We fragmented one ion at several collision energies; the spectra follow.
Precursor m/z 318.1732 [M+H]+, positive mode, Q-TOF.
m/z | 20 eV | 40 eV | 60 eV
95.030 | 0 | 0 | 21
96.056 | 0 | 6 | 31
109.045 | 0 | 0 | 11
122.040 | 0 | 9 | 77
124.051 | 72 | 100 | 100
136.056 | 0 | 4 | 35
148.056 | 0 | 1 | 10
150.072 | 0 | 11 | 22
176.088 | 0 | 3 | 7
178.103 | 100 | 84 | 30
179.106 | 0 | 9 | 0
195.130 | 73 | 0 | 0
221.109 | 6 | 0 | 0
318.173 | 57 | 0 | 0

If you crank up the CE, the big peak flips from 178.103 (C11H13FN+) to 124.051 (C5H6N3O+).
fragments: 195.130 C11H16FN2+, 178.103 C11H13FN+, 150.072 C9H9FN+, 136.056 C8H7FN+, 124.051 C5H6N3O+, 122.040 C7H5FN+, 109.045 C7H6F+, 95.030 C6H4F+
formula: C16H20FN5O
smiles: Cn1ccc(NC(=O)NC2CCCN(c3ccccc3F)C2)n1
